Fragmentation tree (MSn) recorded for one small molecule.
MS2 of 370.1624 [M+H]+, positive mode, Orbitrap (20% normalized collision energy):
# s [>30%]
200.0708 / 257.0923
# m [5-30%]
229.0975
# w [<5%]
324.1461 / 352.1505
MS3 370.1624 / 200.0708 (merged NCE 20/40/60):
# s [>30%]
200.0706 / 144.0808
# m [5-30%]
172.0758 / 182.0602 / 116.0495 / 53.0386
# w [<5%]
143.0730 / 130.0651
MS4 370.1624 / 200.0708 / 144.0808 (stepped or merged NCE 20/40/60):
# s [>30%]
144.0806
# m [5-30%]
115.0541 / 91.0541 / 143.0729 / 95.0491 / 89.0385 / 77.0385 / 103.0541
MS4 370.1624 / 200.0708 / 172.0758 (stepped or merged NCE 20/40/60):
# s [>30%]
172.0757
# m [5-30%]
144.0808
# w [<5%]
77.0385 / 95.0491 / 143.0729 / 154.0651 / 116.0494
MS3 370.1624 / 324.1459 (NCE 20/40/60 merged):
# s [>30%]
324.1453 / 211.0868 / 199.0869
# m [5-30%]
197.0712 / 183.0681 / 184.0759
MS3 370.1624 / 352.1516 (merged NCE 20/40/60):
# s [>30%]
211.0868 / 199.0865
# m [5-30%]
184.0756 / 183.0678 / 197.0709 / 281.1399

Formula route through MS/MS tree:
C17H20N7O3+, minus C5H10N6O gives C12H10NO2+, minus C2O2 gives C10H10N+
C17H20N7O3+, minus C5H10N6O gives C12H10NO2+, minus CO gives C11H10NO+
C17H20N7O3+, minus H2N2O gives C17H18N5O2+
C17H20N7O3+, minus H2O gives C17H18N7O2+
Neutral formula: C17H19N7O3. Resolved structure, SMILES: CC12CCC(=O)N1c1ccccc1C(=O)N2CC(=O)NCCn1ncnn1.
